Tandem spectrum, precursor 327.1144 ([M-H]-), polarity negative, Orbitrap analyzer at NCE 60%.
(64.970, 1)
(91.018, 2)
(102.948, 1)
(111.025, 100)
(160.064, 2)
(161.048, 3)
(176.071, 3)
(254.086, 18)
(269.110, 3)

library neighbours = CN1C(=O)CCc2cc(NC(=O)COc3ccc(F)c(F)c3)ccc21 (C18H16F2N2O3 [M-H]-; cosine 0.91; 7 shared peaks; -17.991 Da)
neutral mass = 328.1223
candidate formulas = C18H17FN2O3 (-2.0 ppm), C13H26ClFN2S2 (+2.1 ppm), C12H23Cl2FN4O (-4.9 ppm); 32 CHNOPSFCl formulas within 5 ppm
formula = C18H17FN2O3
fragments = 269.110 C16H14FN2O-, 254.086 C15H11FN2O-, 161.048 C9H7NO2-, 111.025 C6H4FO-
rdbe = 11
smiles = CN1C(=O)CCc2cc(NC(=O)COc3ccc(F)cc3)ccc21
name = 2-(4-fluorophenoxy)-N-(1-methyl-2-oxo-1,2,3,4-tetrahydroquinolin-6-yl)acetamide
